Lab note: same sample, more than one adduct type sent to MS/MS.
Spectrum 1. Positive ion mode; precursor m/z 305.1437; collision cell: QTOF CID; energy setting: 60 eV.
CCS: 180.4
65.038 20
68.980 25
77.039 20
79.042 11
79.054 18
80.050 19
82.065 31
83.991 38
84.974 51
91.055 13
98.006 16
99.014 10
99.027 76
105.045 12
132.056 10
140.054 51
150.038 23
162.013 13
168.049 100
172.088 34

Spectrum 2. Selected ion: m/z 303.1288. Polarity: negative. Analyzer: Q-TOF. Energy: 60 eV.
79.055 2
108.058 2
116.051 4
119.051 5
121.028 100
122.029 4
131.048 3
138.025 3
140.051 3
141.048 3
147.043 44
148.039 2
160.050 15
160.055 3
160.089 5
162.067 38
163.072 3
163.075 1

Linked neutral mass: 304.1364 from 305.1437 as [M+H]+; 304.1361 from 303.1288 as [M-H]-
{"formula": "C15H20N4OS", "fragments": "from the [M+H]+ precursor, 168.049 C8H10NOS+, 150.038 C8H8NS+, 140.054 C7H10NS+, 83.991 C3H2NS+, 68.980 C3HS+", "smiles": "CC(C)Cc1nc(C(=O)Nc2cc(C3CC3C)n[nH]2)cs1"}
